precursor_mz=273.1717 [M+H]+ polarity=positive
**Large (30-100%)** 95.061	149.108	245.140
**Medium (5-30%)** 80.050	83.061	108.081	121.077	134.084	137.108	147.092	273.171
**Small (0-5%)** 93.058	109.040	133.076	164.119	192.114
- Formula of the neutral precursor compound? C15H20N4O
- Top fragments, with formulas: 245.140 C13H17N4O+, 149.108 C9H13N2+, 95.061 C5H7N2+
- What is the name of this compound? 1-[3-(5-methyl-1H-pyrazol-3-yl)piperidine-1-carbonyl]cyclobutane-1-carbonitrile
- Inferred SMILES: Cc1cc(C2CCCN(C(=O)C3(C#N)CCC3)C2)n[nH]1
- Instrument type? Bruker timsTOF Pro 2
- CE: 40 eV
- Collision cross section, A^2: 163.9
